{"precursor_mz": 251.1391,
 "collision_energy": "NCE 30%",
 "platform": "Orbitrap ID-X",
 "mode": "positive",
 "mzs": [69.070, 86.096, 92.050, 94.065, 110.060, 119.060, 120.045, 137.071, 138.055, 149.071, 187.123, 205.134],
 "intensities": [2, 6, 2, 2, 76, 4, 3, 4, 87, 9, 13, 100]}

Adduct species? [M+H]+
What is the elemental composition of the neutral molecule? C13H18N2O3
Structure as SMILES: Cc1cccnc1C(=O)NC(CC(C)C)C(=O)O
